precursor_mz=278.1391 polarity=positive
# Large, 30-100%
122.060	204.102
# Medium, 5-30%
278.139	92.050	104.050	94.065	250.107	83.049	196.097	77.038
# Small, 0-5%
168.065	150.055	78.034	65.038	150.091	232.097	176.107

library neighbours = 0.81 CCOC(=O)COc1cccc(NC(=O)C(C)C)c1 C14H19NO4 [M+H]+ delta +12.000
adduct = [M+H]+
formula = C15H19NO4
diagnostic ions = 77.038 = phenyl
rdbe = 7
smiles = CCOC(=O)COc1cccc(NC(=O)C2CCC2)c1
instrument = Bruker timsTOF Pro 2
collision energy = stepped 20/40/60 eV
ccs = 166.4
